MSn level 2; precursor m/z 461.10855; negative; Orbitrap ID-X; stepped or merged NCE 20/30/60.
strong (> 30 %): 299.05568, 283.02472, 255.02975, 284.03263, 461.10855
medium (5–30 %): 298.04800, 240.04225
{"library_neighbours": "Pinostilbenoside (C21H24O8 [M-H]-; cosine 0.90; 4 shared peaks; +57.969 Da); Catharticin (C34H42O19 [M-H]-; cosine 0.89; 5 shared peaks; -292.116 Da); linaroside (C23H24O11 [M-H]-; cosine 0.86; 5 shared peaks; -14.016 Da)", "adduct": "[M-H]-", "neutral_mass": "462.1162", "candidate_formulas": "C22H22O11 (-0.8 ppm), C19H23FO12 (-3.3 ppm), C26H20ClF5 (-3.3 ppm); 185 CHNOPSFCl formulas within 5 ppm", "formula": "C22H22O11", "precursor_ion": "C22H21O11-", "fragments": "299.05568 C16H11O6-, 298.04800 C16H10O6-, 284.03263 C15H8O6-, 283.02472 C15H7O6-, 255.02975 C14H7O5-", "np_class": "Shikimates and Phenylpropanoids / Isoflavonoids / Isoflavones", "smiles": "COc1c(OC2OC(CO)C(O)C(O)C2O)cc2occ(-c3ccc(O)cc3)c(=O)c2c1O", "name": "Tectoridin"}
